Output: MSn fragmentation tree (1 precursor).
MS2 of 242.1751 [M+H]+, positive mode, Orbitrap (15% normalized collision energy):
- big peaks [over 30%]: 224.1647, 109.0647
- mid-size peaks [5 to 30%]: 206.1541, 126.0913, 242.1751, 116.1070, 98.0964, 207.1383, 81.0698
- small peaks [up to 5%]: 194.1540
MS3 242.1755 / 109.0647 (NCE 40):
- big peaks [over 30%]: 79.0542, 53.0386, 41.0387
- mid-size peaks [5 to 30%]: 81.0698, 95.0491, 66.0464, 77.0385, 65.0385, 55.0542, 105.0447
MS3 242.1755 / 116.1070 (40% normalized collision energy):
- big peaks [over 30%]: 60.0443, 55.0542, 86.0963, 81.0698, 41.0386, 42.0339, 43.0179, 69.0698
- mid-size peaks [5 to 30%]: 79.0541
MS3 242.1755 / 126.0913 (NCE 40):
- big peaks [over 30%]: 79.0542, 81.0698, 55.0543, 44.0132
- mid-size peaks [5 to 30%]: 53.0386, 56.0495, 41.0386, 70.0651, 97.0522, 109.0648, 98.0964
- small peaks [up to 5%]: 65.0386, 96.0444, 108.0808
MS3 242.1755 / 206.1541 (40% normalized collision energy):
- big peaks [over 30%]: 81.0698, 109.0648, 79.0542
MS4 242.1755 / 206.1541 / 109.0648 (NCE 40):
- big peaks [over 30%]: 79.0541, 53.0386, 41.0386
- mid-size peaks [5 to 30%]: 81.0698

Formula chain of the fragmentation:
C13H24NO3+, minus C6H15NO2 gives C7H9O+
C13H24NO3+, minus C7H10O2 gives C6H14NO+
C13H24NO3+, minus C6H12O2 gives C7H12NO+
C13H24NO3+, minus H4O2 gives C13H20NO+, minus C6H11N gives C7H9O+
formula: C13H23NO3
class: Lipids and lipid-like molecules > Fatty Acyls > Fatty amides
smiles: CC=CC=C(C)C(=O)NC(CO)C(C)(O)CC
